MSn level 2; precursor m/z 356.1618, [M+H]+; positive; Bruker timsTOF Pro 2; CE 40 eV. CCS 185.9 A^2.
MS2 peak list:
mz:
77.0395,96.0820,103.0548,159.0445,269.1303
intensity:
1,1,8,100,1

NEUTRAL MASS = 355.1532
FORMULA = C19H21N3O4
SMILES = Cc1noc(CC2(O)CCCN(C(=O)c3cc4cccc(C)c4o3)C2)n1
